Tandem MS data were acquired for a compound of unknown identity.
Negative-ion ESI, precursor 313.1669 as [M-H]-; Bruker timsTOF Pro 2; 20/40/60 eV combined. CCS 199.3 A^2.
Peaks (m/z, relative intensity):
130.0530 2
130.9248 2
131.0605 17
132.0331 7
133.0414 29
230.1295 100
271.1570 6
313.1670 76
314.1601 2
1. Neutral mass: 314.1743
2. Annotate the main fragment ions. 230.1295 C13H16N3O-, 133.0414 C7H5N2O-, 131.0605 C8H7N2-
3. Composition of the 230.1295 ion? C13H16N3O-
4. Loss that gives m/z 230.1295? C4H5NO
5. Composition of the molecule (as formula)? C17H22N4O2
6. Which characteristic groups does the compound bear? amide; tertiary amine; aniline nitrogen; benzene ring; piperidine
7. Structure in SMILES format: Cc1cc(C(=O)Nc2ccccc2NC2CCN(C)CC2)on1
